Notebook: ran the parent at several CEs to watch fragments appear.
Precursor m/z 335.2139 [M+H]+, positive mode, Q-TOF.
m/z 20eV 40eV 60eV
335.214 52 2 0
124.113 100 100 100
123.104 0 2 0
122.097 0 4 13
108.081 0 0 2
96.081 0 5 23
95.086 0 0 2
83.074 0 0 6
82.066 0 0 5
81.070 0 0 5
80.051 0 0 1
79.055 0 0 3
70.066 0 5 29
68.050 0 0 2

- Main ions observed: 124.113 C8H14N+, 96.081 C6H10N+, 70.066 C4H8N+
- Formula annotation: C19H27FN2O2
- Compound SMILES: Fc1ccc(OCC2CCCO2)c(NC2CCN3CCCC3C2)c1
- Putative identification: N-{5-fluoro-2-[(oxolan-2-yl)methoxy]phenyl}-octahydroindolizin-7-amine
